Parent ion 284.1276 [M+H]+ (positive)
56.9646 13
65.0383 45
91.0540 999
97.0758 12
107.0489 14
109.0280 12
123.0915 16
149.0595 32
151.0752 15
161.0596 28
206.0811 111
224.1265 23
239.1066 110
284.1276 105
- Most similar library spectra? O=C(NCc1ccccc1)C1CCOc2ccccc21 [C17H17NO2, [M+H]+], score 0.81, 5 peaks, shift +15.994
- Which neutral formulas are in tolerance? C15H19F2NS (-1.1 ppm), C17H17NO3 (-1.8 ppm), C10H14FN7O2 (+3.6 ppm); 13 CHNOPSFCl formulas within 5 ppm
- What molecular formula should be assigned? C17H17NO3
- Precursor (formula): C17H18NO3+
- For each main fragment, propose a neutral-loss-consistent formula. 206.0811 C11H12NO3+, 149.0595 C9H9O2+, 91.0540 C7H7+, 65.0383 C5H5+
- Which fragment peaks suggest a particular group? 91.0540 = benzyl/tropylium
- Molecular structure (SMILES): CC1Oc2ccccc2OC1C(=O)NCc1ccccc1
- Instrument: Orbitrap ID-X
- CE: merged NCE 15/20/60
